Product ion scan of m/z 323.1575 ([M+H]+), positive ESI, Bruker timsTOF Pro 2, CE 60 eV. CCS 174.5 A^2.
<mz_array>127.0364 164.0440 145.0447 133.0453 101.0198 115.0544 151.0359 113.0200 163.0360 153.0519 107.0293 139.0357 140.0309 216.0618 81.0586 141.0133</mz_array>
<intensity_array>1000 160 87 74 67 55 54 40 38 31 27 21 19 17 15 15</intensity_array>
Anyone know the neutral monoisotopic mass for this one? 322.1493
Give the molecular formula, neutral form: C17H20F2N2O2
Translate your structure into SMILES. c1c(C2OCCC2NC(=O)C(C#N)(CC)CC)ccc(F)c1F
What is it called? rac-2-cyano-N-[(2R,3S)-2-(3,4-difluorophenyl)oxolan-3-yl]-2-ethylbutanamide
